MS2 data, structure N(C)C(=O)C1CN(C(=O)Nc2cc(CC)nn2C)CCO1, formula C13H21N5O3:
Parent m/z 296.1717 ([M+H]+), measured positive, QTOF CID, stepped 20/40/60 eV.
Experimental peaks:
strong (>30%): 152.083 [C7H10N3O+]
medium (5-30%): 145.098 [C6H13N2O2+] 124.051 [C5H6N3O+]
weak (<5%): 86.061 [C4H8NO+] 96.056 [C4H6N3+] 137.059
CCS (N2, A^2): 168.8
